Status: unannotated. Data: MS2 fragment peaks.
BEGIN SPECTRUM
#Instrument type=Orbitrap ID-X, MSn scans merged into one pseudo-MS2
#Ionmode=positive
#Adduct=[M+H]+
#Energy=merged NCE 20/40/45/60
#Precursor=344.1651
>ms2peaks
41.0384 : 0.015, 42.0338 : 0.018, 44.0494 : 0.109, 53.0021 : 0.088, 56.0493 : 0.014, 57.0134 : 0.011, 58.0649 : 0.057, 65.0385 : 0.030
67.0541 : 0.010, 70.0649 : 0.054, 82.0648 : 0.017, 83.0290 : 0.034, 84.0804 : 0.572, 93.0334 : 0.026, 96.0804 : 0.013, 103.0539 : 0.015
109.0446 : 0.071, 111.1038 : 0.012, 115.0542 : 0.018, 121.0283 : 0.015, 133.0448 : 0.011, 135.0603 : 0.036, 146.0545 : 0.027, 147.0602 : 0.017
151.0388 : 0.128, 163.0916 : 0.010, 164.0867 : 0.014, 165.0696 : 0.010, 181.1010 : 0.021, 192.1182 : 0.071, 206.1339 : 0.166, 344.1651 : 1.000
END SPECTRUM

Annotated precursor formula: C20H23FNO3+. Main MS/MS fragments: 206.1339 C13H17FN+; 192.1182 C12H15FN+; 151.0388 C8H7O3+; 109.0446 C7H6F+; 84.0804 C5H10N+; 70.0649 C4H8N+; 58.0649 C3H8N+; 44.0494 C2H6N+. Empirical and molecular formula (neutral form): C20H22FNO3. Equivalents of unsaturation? 10. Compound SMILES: c1(F)ccc(C2CCN(C)CC2COc2ccc3c(c2)OCO3)cc1. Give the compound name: N-Methylparoxetine.
